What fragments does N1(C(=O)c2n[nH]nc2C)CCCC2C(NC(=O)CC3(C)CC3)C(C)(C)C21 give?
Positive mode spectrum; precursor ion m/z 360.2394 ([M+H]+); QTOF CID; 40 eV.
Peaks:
82.0649 13
84.0444 87
93.0700 33
108.0807 16
110.0350 96
121.1016 26
134.0967 15
136.1128 61
137.1193 46
138.1281 100
148.1127 17
153.1388 22
179.1188 42
191.1546 18
247.1549 28
249.1959 15
